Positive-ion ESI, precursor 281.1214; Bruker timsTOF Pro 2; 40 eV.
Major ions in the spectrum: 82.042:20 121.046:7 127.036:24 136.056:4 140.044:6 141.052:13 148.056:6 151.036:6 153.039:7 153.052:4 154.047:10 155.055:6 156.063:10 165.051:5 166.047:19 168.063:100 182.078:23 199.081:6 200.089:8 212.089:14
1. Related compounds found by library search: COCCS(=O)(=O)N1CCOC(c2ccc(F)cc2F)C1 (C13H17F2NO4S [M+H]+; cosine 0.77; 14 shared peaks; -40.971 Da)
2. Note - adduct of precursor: [M+H]+
3. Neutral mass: 280.1136
4. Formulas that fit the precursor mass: C13H14F2N4O (+2.0 ppm), C11H19F2N2O2P (-3.9 ppm), C10H21ClN4OS (+5.9 ppm), C16H13FN4 (+6.1 ppm); 21 CHNOPSFCl formulas within 10 ppm
5. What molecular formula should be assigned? C13H14F2N4O
6. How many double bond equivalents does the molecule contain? 8
7. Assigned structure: Fc1ccc(C2CN(Cc3c[nH]nn3)CCO2)c(F)c1
